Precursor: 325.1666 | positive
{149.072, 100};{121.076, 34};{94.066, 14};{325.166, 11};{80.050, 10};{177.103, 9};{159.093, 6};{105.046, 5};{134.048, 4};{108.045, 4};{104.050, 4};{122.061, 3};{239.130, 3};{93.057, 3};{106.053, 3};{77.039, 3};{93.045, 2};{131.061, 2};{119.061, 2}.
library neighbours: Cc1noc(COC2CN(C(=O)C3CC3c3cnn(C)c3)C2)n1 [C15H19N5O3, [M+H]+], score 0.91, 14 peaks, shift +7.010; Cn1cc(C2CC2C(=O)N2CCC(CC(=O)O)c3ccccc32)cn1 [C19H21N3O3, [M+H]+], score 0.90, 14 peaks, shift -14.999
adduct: [M+H]+
neutral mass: 324.1586
formula: C18H20N4O2
fragments: 149.072 C8H9N2O+, 121.076 C7H9N2+, 94.066 C6H8N+
smiles: c1cccc2c1N(C(=O)C1CC1c1cnn(C)c1)CC(C)C(=O)N2
instrument: Bruker timsTOF Pro 2
collision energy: 20/40/60 eV combined
ccs: 179.7
